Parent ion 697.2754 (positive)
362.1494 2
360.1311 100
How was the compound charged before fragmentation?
[2M+Na]+
So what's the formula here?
C19H19N3O3
Assign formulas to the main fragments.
360.1311 C19H19N3NaO3+
Which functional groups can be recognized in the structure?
amide, benzene ring, piperidine, pyrazole
Structure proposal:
O=C(c1cc(=O)c2ccccc2o1)N1CCCCC1Cn1cccn1
Which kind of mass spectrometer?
Bruker timsTOF Pro 2
CE:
60 eV
Collision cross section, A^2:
253.7
